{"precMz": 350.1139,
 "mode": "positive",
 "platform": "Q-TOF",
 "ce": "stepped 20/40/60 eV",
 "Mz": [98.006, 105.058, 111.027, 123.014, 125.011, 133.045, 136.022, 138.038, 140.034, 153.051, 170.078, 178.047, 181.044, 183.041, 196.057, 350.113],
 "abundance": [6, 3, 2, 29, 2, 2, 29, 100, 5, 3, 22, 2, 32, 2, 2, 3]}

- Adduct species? [M+H]+
- Annotated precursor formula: C17H18F2N3OS+
- Peak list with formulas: 181.044 C8H9N2OS+; 138.038 C7H8NS+; 136.022 C7H6NS+
- Loss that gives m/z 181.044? C9H9F2N
- Best-fit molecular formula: C17H17F2N3OS
- Identify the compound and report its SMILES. O=C(NC(c1nccs1)C1CC1)N1CCc2c(F)ccc(F)c2C1
- Can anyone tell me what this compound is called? N-[cyclopropyl(1,3-thiazol-2-yl)methyl]-5,8-difluoro-1,2,3,4-tetrahydroisoquinoline-2-carboxamide
